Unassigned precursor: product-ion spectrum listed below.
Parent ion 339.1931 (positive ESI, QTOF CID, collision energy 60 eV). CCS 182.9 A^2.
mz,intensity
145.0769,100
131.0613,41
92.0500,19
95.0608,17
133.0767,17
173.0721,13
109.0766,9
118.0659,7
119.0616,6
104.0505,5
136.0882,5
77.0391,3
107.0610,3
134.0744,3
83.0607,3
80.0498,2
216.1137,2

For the [M+H]+ case the neutral comes to 339.1931 - 1.0073 = 338.1858 Da.
At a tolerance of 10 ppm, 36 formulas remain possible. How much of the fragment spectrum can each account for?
C18H22N6O +0.9 ppm, 99%
C15H23FN6O2 -2.5 ppm, 100%
C16H27N4O2P -4.0 ppm, 100%
C15H26N6OS -9.0 ppm, 99%
Coverage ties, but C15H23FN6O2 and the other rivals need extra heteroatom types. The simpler C18H22N6O is right (+0.9 ppm; RDBE 11).
Which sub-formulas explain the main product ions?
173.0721 C10H9N2O+, loss of C8H14N4
145.0769 C9H9N2+, loss of C9H14N4O
136.0882 C7H10N3+, loss of C11H13N3O
133.0767 C8H9N2+, loss of C10H14N4O
131.0613 C8H7N2+, loss of C10H16N4O
119.0616 C7H7N2+, loss of C11H16N4O
109.0766 C6H9N2+, loss of C12H14N4O
95.0608 C5H7N2+, loss of C13H16N4O
92.0500 C6H6N+, loss of C12H17N5O
Suggested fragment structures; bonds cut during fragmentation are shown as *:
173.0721 *C(=O)Cn1c(C)nc2ccccc21
145.0769 *Cn1c(C)nc2ccccc21
136.0882 *CNCC(*)c1cnn(C)c1
133.0767 *n1c(C)nc2ccccc21
Assigned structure Cc1nc2ccccc2n1CC(=O)N1CCNCC1c1cnn(C)c1; molecular formula C18H22N6O.
